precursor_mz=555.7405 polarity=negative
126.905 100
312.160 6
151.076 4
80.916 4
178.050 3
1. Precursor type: [M-H]-
2. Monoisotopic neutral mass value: 556.7482
3. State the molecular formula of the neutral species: C9H6I3NO3
4. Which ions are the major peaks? 126.905 I-
5. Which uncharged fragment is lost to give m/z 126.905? C9H5I2NO3
6. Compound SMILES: CC(=O)Nc1c(I)cc(I)c(C(=O)O)c1I
7. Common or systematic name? Acetrizoic acid
8. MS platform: Orbitrap ID-X
9. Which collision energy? NCE 60
